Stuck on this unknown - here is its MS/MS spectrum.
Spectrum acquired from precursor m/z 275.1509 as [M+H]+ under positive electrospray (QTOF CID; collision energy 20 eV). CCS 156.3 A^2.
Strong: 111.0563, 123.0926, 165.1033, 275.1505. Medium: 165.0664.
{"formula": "C14H18N4O2", "smiles": "Cc1nn(C)c(C)c1CCC(=O)Nc1ncccc1O"}
